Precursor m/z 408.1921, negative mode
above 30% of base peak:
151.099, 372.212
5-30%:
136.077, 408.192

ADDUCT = [M+Cl]-
FORMULA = C18H27N7O2
GROUPS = urea; pyrazole
SMILES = Cc1cc(NC(=O)NC2CCOC2c2cnn(C(C)C)c2)c(N(C)C)nn1
INSTRUMENT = Bruker timsTOF Pro 2
COLLISION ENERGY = 20/40/60 eV combined
CCS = 203.4
